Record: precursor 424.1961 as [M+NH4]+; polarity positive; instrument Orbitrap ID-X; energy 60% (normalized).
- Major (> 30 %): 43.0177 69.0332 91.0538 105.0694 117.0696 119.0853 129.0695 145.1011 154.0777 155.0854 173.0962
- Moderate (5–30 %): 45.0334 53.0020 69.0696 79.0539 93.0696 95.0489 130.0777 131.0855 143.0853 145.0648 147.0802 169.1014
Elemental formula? C21H26O8. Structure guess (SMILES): C=C(C)C(=O)OC1C2C(=C)C(=O)OC2CC(C)C=CC(=O)C(C)(O)C1OC(C)=O. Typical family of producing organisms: Asteraceae.
